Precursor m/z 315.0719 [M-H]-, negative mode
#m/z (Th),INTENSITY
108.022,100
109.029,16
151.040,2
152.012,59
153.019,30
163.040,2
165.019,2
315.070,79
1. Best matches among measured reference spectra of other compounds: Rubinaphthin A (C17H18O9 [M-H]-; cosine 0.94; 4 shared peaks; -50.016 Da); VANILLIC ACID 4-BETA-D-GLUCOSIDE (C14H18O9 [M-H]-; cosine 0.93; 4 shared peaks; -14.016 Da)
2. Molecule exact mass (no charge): 316.0794
3. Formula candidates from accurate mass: C11H18F2O6S (-0.1 ppm), C13H16O9 (-0.8 ppm), C12H11F3N4O3 (+2.7 ppm), C10H13F5N4S (+3.4 ppm), C11H22Cl2N2O2S (+4.0 ppm); 34 CHNOPSFCl formulas within 5 ppm
4. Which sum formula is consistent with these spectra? C13H16O9
5. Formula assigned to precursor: C13H15O9-
6. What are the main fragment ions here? 153.019 C7H5O4-; 152.012 C7H4O4-; 108.022 C6H4O2-
7. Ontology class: Carbohydrates and carbohydrate conjugates
8. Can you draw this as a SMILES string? O=C(O)c1cc(OC2OC(CO)C(O)C(O)C2O)ccc1O
9. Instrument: Orbitrap ID-X
10. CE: NCE 20/30/60 merged
